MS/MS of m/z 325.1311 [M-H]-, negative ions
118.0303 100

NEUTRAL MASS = 326.1379
FORMULA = C17H18N4O3
FRAGMENTS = 118.0303 C7H4NO-
SMILES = n1cc[nH]c1C1CC(OC)CN1C(=O)COc1ccc(C#N)cc1
INSTRUMENT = Bruker timsTOF Pro 2
COLLISION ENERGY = 40 eV
CCS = 177.1
